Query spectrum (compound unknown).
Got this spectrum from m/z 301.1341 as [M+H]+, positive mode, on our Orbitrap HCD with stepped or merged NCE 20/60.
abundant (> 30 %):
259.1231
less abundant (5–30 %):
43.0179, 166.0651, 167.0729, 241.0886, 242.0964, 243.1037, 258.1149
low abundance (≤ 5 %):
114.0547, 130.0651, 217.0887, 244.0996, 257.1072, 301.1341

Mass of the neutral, [M+H]+ basis: 301.1341 - 1.0073 = 300.1268 Da
Filtering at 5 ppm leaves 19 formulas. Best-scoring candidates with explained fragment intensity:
C9H21FN4O4S +0.2 ppm, 74%
C20H16N2O +1.9 ppm, 99%
C12H17F5N2O +2.4 ppm, 80%
C10H14F2N8O +3.2 ppm, 98%
C12H20N4O3S +4.0 ppm, 71%
Fragment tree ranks C20H16N2O first (+1.9 ppm, RDBE 14).
What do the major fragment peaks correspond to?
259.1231 C18H15N2+, loss of ketene (C2H2O)
258.1149 C18H14N2+, loss of C2H3O
243.1037 C18H13N+, loss of C2H4NO
242.0964 C18H12N+, loss of C2H5NO
241.0886 C18H11N+, loss of C2H6NO
167.0729 C12H9N+, loss of C8H8NO
166.0651 C12H8N+, loss of C8H9NO
43.0179 C2H3O+, loss of C18H14N2
Structural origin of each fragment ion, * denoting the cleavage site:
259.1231 *Nc1ccccc1-c1cccc2c1[nH]c1ccccc12
258.1149 *Nc1ccccc1-c1cccc2c1[nH]c1ccccc12
243.1037 *c1ccccc1-c1cccc2c1[nH]c1ccccc12
242.0964 *c1ccccc1-c1cccc2c1[nH]c1ccccc12
What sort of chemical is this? Indoles and derivatives / Carbazoles
Top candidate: GeA-69, C20H16N2O, SMILES CC(=O)Nc1ccccc1-c1cccc2c1[nH]c1ccccc12
